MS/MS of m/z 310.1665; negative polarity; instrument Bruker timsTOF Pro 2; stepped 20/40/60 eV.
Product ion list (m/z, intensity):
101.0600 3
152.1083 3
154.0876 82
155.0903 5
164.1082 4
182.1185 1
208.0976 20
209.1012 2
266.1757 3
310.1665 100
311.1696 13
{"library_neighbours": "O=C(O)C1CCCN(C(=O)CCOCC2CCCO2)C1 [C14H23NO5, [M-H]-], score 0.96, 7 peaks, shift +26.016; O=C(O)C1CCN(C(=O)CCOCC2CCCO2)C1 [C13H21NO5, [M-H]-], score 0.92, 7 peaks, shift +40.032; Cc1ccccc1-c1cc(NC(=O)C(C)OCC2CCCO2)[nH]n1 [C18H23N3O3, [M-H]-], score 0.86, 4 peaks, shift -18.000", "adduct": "[M-H]-", "formula": "C16H25NO5", "fragments": "266.1757 C15H24NO3-, 208.0976 C11H14NO3-, 164.1082 C10H14NO-, 154.0876 C8H12NO2-, 152.1083 C9H14NO-", "neutral_losses": "CO2 (carbon dioxide) to 266.1757", "groups": "carboxylic acid, amide, pyrrolidine", "smiles": "C1CC2CN(C(=O)CCOC3CCOCC3)CC2(C(=O)O)C1"}
